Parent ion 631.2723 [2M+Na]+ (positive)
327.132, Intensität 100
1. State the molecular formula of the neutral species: C16H20N2O4
2. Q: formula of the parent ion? C32H40N4NaO8+
3. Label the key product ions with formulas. 327.132 C16H20N2NaO4+
4. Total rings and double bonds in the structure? 8
5. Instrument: Bruker timsTOF Pro 2
6. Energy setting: stepped 20/40/60 eV
7. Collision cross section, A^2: 247.7
